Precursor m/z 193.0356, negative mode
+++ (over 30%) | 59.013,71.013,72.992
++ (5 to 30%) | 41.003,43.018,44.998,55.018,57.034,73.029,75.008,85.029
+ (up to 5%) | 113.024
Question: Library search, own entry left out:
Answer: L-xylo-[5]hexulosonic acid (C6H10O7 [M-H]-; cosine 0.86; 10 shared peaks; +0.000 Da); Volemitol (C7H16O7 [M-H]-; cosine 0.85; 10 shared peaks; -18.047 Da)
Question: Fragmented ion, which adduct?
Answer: [M-H]-
Question: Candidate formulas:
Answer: C6H10O7 (+1.2 ppm), C7H9ClF2N2 (+3.3 ppm), C7H14O2S2 (-3.3 ppm), C5H8F2N4S (-4.6 ppm)
Question: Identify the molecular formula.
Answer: C6H10O7
Question: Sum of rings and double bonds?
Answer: 2
Question: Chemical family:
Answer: Organooxygen compounds / Carbohydrates and carbohydrate conjugates
Question: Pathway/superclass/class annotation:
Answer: Carbohydrates / Saccharides
Question: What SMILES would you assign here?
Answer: C1(O)C(O)OC(C(=O)O)C(O)C1O
Question: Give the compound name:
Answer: D-GalA
Question: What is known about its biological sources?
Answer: Solanum lycopersicum, Eremurus turkestanicus, among others
Question: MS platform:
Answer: Orbitrap ID-X
Question: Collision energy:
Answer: 60% (normalized)
